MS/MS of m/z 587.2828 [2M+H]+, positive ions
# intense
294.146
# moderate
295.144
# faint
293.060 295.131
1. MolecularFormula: C14H19N3O4
2. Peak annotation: 294.146 C14H20N3O4+
3. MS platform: Bruker timsTOF Pro 2
4. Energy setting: 20 eV
5. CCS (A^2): 230.8
